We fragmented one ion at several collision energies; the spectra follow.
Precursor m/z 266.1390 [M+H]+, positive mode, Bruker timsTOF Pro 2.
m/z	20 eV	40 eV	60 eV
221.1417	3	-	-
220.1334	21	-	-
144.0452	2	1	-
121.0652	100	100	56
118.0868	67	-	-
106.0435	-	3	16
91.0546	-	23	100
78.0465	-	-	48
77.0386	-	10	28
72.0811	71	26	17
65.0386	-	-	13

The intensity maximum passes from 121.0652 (C8H9O+) at low energy to 91.0546 (C7H7+) at high energy.
{"fragments": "220.1334 C13H18NO2+, 121.0652 C8H9O+, 118.0868 C5H12NO2+, 91.0546 C7H7+, 78.0465 C6H6+, 77.0386 C6H5+, 72.0811 C4H10N+, 65.0386 C5H5+", "formula": "C14H19NO4", "smiles": "O=C(Cc1cccc(OC)c1)NC(C(=O)O)C(C)C"}
